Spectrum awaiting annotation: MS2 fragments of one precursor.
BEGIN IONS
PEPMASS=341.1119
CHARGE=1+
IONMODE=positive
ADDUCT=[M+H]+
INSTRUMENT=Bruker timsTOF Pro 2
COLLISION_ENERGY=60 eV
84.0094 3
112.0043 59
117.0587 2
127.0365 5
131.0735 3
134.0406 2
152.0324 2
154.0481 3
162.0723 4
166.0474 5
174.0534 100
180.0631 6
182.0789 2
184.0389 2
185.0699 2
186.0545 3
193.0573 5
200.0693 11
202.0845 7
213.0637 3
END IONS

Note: [M+H]+ assumed; M = 341.1119 - 1.0073 = 340.1046 Da.
88 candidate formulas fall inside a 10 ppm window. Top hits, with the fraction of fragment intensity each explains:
C11H13FN8O4 +0.7 ppm, 99%
C16H18F2N2O2S -3.2 ppm, 100%
C16H15F3N2O3 +3.4 ppm, 100%
C14H12N8O3 +4.1 ppm, 100%
Coverage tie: C16H15F3N2O3 and C14H12N8O3. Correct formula C16H15F3N2O3, mass error +3.4 ppm, RDBE 9.
Can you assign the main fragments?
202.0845 C10H11F3N+, loss of C6H5NO3
200.0693 C10H9F3N+, loss of C6H7NO3
174.0534 C8H7F3N+, loss of C8H9NO3
112.0043 C4H2NO3+, loss of C12H14F3N
What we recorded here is 1-(2-ethoxy-1,3-oxazole-4-carbonyl)-5-(trifluoromethyl)-1,2,3,4-tetrahydroquinoline, with formula C16H15F3N2O3 and SMILES CCOc1nc(C(=O)N2CCCc3c2cccc3C(F)(F)F)co1.
